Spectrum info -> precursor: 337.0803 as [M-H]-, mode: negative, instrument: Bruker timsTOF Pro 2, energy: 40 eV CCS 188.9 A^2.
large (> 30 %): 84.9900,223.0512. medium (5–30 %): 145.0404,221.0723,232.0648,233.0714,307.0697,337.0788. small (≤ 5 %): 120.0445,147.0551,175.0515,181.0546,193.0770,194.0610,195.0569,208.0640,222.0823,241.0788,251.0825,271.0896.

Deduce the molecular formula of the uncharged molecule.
C16H13F3N2O3
Interpreted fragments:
307.0697 C15H10F3N2O2-, 233.0714 C15H9N2O-, 223.0512 C13H7N2O2-, 221.0723 C14H9N2O-, 84.9900 CF3O-
Anyone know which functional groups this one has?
amide, benzene ring, pyridine, trifluoromethyl
Top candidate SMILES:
O=C(Nc1cnc2c(c1)COCC2)c1cccc(OC(F)(F)F)c1
Which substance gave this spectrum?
N-{5H,7H,8H-pyrano[4,3-b]pyridin-3-yl}-3-(trifluoromethoxy)benzamide
